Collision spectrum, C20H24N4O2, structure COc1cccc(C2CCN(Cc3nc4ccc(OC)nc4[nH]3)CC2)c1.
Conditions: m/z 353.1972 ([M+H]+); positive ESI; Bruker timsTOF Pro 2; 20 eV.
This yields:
m/z 162.0665, intensità 100; m/z 192.1385, intensità 66; m/z 353.1977, intensità 41; m/z 204.1386, intensità 37
Ion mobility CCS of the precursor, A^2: 196.7
